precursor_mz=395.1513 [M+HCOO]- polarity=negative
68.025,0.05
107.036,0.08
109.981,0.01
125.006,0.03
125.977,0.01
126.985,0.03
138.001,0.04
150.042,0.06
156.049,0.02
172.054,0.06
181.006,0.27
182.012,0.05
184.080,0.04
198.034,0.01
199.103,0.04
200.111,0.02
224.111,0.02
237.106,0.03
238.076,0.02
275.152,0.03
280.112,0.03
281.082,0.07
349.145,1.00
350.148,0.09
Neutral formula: C15H22N6O2S. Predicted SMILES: CC(C)C(Sc1nnc(Cn2cncn2)o1)C(=O)NC1CCCC1. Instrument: Bruker timsTOF Pro 2. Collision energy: stepped 20/40/60 eV. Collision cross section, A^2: 186.8.
